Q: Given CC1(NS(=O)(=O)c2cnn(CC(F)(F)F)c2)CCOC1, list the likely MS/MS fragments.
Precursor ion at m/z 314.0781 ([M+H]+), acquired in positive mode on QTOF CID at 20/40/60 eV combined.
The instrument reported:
* 79.030 -> I=6
* 79.980 -> I=7
* 81.046 -> I=11
* 83.011 -> I=12
* 85.065 -> I=100
* 110.023 -> I=6
* 131.040 -> I=8
* 131.044 -> I=20
* 151.048 -> I=75
* 160.034 -> I=6
* 173.083 -> I=9
* 210.002 -> I=9
* 210.016 -> I=13
* 212.996 -> I=9
* 230.021 -> I=85
* 314.074 -> I=11
CCS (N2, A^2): 163.2
